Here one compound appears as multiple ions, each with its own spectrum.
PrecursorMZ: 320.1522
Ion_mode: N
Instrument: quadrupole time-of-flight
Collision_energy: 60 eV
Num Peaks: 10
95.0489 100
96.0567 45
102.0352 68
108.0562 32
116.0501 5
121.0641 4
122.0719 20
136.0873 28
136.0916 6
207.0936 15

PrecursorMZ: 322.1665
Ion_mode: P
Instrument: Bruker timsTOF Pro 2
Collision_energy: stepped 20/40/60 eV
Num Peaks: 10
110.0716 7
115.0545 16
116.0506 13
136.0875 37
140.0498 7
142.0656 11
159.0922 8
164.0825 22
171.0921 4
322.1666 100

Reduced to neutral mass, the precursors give 321.1595 from 320.1522 as [M-H]-; 321.1592 from 322.1665 as [M+H]+.
- Molecular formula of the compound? C18H19N5O
- Label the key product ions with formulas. from the [M+H]+ precursor, 164.0825 C8H10N3O+, 142.0656 C10H8N+, 136.0875 C7H10N3+, 116.0506 C8H6N+, 115.0545 C9H7+
- Which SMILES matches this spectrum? Cc1nnc2n1CC(C(=O)NC1(c3ccc(C#N)cc3)CC1)CC2
- What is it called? N-[1-(4-cyanophenyl)cyclopropyl]-3-methyl-5H,6H,7H,8H-[1,2,4]triazolo[4,3-a]pyridine-6-carboxamide
